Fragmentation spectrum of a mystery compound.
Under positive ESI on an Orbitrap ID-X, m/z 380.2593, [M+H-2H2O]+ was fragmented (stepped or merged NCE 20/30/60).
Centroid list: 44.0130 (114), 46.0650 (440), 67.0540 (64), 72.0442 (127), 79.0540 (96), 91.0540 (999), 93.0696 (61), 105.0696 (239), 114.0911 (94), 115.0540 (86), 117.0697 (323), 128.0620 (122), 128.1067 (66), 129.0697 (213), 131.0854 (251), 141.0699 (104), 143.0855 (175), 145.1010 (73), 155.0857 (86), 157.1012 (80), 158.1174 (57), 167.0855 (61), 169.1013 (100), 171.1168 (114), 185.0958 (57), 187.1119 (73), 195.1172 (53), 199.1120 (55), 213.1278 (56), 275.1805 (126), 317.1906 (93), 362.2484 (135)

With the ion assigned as [M+H-2H2O]+, the free molecule has mass 380.2593 + 35.0139 = 415.2732.
With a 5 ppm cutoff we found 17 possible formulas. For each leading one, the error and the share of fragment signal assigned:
C22H38FNO5 -0.6 ppm, 86%
C25H37NO4 +2.2 ppm, 98%
C20H38ClN5O2 +4.2 ppm, 77%
C19H38N5O3P +4.6 ppm, 96%
best_formula=C25H37NO4 ppm_error=+2.2 rdbe=8
Candidate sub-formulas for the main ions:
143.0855 C11H11+, loss of C14H23NO2
131.0854 C10H11+, loss of C15H23NO2
129.0697 C10H9+, loss of C15H25NO2
117.0697 C9H9+, loss of C16H25NO2
105.0696 C8H9+, loss of C17H25NO2
91.0540 C7H7+, loss of C18H27NO2; benzyl/tropylium
46.0650 C2H8N+, loss of C23H26O2
Here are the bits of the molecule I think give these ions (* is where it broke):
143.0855 *C=CC(*)CCc1ccccc1
117.0697 *C(*)CCc1ccccc1
105.0696 *CCc1ccccc1
91.0540 *Cc1ccccc1
The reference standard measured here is Bimatoprost, C25H37NO4, CCNC(=O)CCCC=CCC1C(O)CC(O)C1C=CC(O)CCc1ccccc1.
